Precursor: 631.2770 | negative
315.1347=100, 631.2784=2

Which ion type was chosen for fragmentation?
[2M-H]-
Which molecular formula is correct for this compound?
C17H20N2O4
Main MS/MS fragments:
315.1347 C17H19N2O4-
Instrument:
Bruker timsTOF Pro 2
Energy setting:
20 eV
Collision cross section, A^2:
238.6
